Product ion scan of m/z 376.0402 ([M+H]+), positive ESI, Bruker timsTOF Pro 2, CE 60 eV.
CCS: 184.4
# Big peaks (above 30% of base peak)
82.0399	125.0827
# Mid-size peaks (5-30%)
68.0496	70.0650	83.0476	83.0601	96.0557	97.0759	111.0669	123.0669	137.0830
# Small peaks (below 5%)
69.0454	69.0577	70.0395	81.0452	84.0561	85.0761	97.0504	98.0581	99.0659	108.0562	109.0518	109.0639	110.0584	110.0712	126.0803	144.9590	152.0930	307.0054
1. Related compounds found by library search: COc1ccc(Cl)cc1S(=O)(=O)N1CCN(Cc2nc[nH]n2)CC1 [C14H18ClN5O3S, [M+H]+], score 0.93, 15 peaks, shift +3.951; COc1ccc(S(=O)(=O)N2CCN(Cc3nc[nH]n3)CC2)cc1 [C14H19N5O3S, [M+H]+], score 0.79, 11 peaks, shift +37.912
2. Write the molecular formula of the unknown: C13H15Cl2N5O2S
3. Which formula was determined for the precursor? C13H16Cl2N5O2S+
4. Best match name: 1-(2,5-dichlorobenzenesulfonyl)-4-[(1H-1,2,4-triazol-3-yl)methyl]piperazine
5. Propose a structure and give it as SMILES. O=S(=O)(c1cc(Cl)ccc1Cl)N1CCN(Cc2nc[nH]n2)CC1
